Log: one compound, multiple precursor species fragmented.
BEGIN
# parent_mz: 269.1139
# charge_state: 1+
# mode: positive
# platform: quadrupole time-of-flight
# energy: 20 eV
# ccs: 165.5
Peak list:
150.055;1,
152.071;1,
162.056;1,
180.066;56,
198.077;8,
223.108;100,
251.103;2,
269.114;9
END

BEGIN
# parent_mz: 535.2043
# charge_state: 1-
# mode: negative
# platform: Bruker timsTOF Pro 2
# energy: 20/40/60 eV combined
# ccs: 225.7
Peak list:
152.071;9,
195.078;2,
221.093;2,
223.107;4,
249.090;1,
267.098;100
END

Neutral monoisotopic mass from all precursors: 268.1066 from 269.1139 as [M+H]+, 268.1058 from 535.2043 as [2M-H]-.
formula: C12H16N2O5
fragments: from the [M+H]+ precursor, 223.108 C11H15N2O3+; 180.066 C9H10NO3+
smiles: CC(NC(=O)c1coc(C2CCOCC2)n1)C(=O)O
